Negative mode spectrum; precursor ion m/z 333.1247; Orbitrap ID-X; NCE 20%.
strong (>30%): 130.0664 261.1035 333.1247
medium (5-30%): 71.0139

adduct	[M-H]-
candidate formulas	C20H18N2O3 (+0.7 ppm), C17H19FN2O4 (-2.7 ppm), C16H22F3O2P (+3.1 ppm), C10H24FN2O7P (+4.4 ppm); 32 CHNOPSFCl formulas within 5 ppm
formula	C20H18N2O3
fragments	261.1035 C17H13N2O-; 130.0664 C9H8N-; 71.0139 C3H3O2-
smiles	Cc1[nH]c2ccccc2c1C1c2ccccc2C(=O)N1CCC(=O)O
